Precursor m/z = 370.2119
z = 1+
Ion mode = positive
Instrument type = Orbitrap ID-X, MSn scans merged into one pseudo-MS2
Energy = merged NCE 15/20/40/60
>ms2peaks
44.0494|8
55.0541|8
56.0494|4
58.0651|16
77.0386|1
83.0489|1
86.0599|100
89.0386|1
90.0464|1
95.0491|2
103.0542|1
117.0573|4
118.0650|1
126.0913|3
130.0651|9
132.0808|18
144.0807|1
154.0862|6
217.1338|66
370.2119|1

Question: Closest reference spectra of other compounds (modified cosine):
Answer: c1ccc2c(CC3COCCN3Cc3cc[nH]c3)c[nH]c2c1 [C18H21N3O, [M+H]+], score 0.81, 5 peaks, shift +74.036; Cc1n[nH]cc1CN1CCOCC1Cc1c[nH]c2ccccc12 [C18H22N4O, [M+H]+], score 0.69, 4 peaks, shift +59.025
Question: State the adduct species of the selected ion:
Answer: [M+H]+
Question: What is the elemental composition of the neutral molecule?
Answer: C21H27N3O3
Question: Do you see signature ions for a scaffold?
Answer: 130.0651 = indolylmethyl (quinolinium)
Question: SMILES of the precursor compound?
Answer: CC(NC(=O)C1CCC1)C(=O)N1CCOCC1Cc1c[nH]c2ccccc12
